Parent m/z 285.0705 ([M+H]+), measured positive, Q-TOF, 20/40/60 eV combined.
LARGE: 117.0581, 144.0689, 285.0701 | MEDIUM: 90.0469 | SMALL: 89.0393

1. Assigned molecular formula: C15H12N2O2S
2. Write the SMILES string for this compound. N(c1ccc2ncccc2c1)S(=O)(=O)c1ccccc1
